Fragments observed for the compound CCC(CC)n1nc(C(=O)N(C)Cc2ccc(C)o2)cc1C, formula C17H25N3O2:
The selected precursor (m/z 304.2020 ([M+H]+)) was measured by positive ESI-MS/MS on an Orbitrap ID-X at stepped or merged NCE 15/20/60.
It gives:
43.0177  5 <C2H3O+>
67.0539  4 <C5H7+>
95.0489  89 <C6H7O+>
109.0393  27 <C5H5N2O+>
127.0499  32
140.0817  6 <C6H10N3O+>
179.1181  2 <C10H15N2O+>
197.1284  25
210.1602  100 <C11H20N3O+>
222.1605  2 <C12H20N3O+>
263.1182  3
